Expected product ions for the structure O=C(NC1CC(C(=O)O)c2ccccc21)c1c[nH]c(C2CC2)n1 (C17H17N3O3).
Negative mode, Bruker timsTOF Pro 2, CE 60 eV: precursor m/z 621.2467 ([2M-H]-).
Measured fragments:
	107.062: 18 <C6H7N2->
	150.068: 10 <C7H8N3O->
	266.130: 100 <C16H16N3O->
Collision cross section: 249.6
